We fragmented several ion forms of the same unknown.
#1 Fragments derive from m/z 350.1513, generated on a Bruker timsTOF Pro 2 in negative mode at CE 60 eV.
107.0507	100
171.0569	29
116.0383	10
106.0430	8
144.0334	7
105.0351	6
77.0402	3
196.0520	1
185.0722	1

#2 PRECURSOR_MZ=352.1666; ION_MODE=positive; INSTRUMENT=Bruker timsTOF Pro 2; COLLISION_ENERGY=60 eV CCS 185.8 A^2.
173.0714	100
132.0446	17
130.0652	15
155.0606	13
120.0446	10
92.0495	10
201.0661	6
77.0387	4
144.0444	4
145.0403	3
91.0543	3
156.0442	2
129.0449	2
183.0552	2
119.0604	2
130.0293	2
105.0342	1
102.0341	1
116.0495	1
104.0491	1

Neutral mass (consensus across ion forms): 351.1586 from 350.1513 as [M-H]-, 351.1593 from 352.1666 as [M+H]+
{"formula": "C20H21N3O3", "fragments": "from the [M+H]+ precursor, 201.0661 C11H9N2O2+; 173.0714 C10H9N2O+; 155.0606 C10H7N2+; 132.0446 C8H6NO+; 130.0652 C9H8N+", "smiles": "Cc1ccc(OCCNC(=O)CCc2nc3ccccc3c(=O)[nH]2)cc1"}
